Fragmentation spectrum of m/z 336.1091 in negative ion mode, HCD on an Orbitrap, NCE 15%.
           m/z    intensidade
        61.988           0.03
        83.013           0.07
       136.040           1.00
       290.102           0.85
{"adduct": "[M+HCOO]-", "candidate_formulas": "C11H13F4N5 (+0.6 ppm), C15H17NO5 (+0.8 ppm), C10H20F3NO3S (-2.4 ppm); 15 CHNOPSFCl formulas within 5 ppm", "formula": "C15H17NO5", "smiles": "CC=CC(O)C1OC(=O)CC1Nc1ccc(C(=O)O)cc1"}
